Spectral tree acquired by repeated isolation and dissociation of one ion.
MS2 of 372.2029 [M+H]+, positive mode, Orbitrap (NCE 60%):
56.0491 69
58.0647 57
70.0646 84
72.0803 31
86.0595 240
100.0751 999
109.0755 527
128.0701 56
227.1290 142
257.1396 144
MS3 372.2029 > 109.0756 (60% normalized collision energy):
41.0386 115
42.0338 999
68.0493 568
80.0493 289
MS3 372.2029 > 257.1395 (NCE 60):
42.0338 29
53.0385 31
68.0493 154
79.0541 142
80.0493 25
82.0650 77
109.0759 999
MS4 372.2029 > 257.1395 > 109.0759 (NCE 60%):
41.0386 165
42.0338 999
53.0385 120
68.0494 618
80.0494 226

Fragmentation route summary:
C19H26N5O3+ -(C5H9NO2)-> C14H17N4O+
FORMULA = C19H25N5O3
SMILES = Cc1cc(C)n(-c2nc3c(c(=O)n2CC(=O)N2CCOCC2)CCCC3)n1
